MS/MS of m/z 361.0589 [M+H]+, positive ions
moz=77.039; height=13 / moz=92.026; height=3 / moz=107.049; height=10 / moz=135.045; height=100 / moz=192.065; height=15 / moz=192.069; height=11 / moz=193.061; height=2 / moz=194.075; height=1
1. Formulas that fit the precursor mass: C9H15Cl2FN6O4 (+0.1 ppm), C10H18ClF5N2S2 (-1.1 ppm), C13H11F3N4O3S (+3.4 ppm), C18H16O4S2 (+7.3 ppm), C7H16ClF3N4O5S (+9.5 ppm); 158 CHNOPSFCl formulas within 10 ppm
2. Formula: C13H11F3N4O3S
3. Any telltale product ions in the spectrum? 77.039 = phenyl
4. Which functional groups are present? amide, methoxy, benzene ring, trifluoromethyl
5. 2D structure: COc1ccc(C(=O)NCC(=O)Nc2nnc(C(F)(F)F)s2)cc1
6. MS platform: Bruker timsTOF Pro 2
7. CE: 20/40/60 eV combined
8. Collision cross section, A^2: 251.3
